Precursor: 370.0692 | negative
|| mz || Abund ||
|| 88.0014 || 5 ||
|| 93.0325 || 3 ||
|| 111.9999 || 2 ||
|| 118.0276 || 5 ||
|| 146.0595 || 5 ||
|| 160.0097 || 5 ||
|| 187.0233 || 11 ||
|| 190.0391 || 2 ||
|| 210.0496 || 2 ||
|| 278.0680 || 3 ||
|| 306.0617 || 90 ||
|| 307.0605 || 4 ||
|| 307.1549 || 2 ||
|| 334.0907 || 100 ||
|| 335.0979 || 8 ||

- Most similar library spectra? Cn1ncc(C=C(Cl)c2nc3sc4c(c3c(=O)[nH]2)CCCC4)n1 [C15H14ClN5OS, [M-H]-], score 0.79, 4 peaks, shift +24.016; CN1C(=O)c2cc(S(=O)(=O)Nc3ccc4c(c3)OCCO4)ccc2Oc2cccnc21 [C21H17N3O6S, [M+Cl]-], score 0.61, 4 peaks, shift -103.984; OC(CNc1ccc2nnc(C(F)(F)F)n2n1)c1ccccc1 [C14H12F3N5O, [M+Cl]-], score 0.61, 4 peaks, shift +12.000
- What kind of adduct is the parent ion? [M+Cl]-
- Anyone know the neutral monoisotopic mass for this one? 335.0994
- So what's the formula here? C15H12F3N5O
- Annotation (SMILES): FC(F)(F)c1nnc2ccc(NC3CCOc4ccccc43)nn12
- Title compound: N-(3,4-dihydro-2H-1-benzopyran-4-yl)-3-(trifluoromethyl)-[1,2,4]triazolo[4,3-b]pyridazin-6-amine
- MS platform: Bruker timsTOF Pro 2
- Collision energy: 20/40/60 eV combined
- CCS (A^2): 251.3
